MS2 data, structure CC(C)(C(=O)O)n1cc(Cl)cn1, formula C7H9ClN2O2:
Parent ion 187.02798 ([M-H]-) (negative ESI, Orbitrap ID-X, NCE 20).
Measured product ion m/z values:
85.02922/5 <C4H5O2->
93.03428/43
100.99094/37 <C3H2ClN2->
127.00658/9 <C5H4ClN2->
143.03793/54 <C6H8ClN2->
187.02768/100 <C7H8ClN2O2->
